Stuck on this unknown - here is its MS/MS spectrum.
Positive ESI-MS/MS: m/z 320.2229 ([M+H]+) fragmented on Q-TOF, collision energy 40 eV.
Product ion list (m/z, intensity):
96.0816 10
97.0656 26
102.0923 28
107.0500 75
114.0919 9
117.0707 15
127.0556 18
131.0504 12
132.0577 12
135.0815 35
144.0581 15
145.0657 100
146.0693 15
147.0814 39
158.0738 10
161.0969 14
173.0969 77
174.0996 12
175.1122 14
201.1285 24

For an [M+H]+ ion, the uncharged species has mass 320.2229 - 1.0073 = 319.2156 Da.
The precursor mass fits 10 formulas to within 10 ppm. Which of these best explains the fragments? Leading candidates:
C19H29NO3 +2.8 ppm, 92%
C17H26FN5 -5.0 ppm, 31%
C13H30N5O2P +6.0 ppm, 29%
C12H26FN7O2 +7.6 ppm, 29%
C14H27F2N5O -8.6 ppm, 23%
With C19H29NO3, the peak at m/z 145.0657 becomes C10H9O+; with C17H26FN5 it stays unassigned.
Scoring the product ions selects C19H29NO3 (mass error +2.8 ppm, RDBE 6).
Product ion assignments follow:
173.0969 C12H13O+, loss of C7H17NO2
147.0814 C10H11O+, loss of C9H19NO2
145.0657 C10H9O+, loss of C9H21NO2
135.0815 C9H11O+, loss of C10H19NO2
107.0500 C7H7O+, loss of C12H23NO2
Pieces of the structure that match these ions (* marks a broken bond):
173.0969 *CC1(c2ccc(*)cc2)CCOCC1
107.0500 *COc1ccc(*)cc1
Final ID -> CCOc1ccc(C2(CNC(=O)CC(C)C)CCOCC2)cc1 | C19H29NO3
